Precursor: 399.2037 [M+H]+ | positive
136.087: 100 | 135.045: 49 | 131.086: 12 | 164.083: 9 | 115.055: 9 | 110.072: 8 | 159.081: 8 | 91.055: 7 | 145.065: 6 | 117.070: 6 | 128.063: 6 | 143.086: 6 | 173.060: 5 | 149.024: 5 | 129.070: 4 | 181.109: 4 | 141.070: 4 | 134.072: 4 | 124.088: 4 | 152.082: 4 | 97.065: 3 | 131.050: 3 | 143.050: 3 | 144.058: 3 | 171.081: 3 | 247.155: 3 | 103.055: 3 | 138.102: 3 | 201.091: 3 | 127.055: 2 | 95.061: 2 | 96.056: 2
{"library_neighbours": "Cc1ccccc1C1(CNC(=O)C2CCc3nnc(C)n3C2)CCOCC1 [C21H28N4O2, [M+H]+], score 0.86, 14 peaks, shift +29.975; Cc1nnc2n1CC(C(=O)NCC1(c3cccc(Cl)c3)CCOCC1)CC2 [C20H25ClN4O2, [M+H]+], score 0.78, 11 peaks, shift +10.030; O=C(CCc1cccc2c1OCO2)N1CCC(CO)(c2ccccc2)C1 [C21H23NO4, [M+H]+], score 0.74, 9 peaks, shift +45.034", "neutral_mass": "398.1954", "formula": "C21H26N4O4", "fragments": "164.083 C8H10N3O+; 136.087 C7H10N3+; 135.045 C8H7O2+; 131.086 C10H11+; 115.055 C9H7+", "smiles": "Cc1nnc2n1CC(C(=O)NCC1(c3ccc4c(c3)OCO4)CCOCC1)CC2", "instrument": "Bruker timsTOF Pro 2", "collision_energy": "60 eV", "ccs": "188.2"}
